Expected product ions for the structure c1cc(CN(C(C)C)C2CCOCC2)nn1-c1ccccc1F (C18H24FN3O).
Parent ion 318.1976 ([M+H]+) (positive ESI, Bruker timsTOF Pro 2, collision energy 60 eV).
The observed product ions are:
# major [over 30%]
135.048, 175.067 [C10H8FN2+], 148.056, 122.041, 128.050 [C9H6N+]
# moderate [5 to 30%]
95.029 [C6H4F+], 134.041, 101.039, 155.061, 146.040 [C9H5FN+], 174.059 [C10H7FN2+], 129.048, 102.035, 75.023 [C6H3+], 107.029, 108.037
